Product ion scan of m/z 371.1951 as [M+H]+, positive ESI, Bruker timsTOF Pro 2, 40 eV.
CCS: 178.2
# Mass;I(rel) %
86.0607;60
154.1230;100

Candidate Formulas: C19H25F3N2O2 (+2.7 ppm), C18H33Cl2FO2 (+9.9 ppm), C15H21F3N8 (+10.0 ppm); 62 CHNOPSFCl formulas within 10 ppm
Formula: C19H25F3N2O2
Fragments: 154.1230 C9H16NO+; 86.0607 C4H8NO+
Smiles: O=C(Nc1cccc(CCC(F)(F)F)c1)C1COCCN1C1CCCC1
